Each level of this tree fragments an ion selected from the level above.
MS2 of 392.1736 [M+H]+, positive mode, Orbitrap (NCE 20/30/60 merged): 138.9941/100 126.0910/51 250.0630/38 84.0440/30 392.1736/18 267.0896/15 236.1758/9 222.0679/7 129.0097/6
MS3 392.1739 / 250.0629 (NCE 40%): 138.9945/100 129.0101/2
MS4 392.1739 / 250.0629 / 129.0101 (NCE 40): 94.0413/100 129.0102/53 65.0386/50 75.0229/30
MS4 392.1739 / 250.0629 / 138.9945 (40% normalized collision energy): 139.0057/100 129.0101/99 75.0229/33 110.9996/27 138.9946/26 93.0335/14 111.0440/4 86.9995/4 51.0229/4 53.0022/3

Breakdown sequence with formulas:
C20H27ClN3O3+, minus C7H14N2O gives C13H13ClNO2+, minus C6H9NO gives C7H4ClO+
Question: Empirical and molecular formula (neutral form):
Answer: C20H26ClN3O3
Question: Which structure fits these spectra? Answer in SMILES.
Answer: CC(C)N1CC(NC(=O)C2CCCN(C(=O)c3ccc(Cl)cc3)C2)CC1=O
